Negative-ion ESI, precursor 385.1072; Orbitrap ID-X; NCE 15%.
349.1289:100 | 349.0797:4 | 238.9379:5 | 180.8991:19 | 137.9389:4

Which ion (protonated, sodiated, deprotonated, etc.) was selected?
[M+Cl]-
Formulas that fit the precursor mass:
C19H18N4O3 (-0.3 ppm), C16H27FO3S2 (-2.2 ppm), C12H18N10OS (-2.2 ppm), C10H24ClFN4O6 (+2.7 ppm), C15H27Cl2F3O (-3.7 ppm); 38 CHNOPSFCl formulas within 5 ppm
Which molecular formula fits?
C19H18N4O3
Note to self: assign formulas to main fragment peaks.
349.1289 C19H17N4O3-
Unsaturation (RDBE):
13
Based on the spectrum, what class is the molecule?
Organoheterocyclic compounds > Diazines > Pyrimidines and pyrimidine derivatives
What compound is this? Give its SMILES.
c1ccc(-c2cc(NCc3ccc4c(c3)OCO4)nc(N)n2)cc1OC
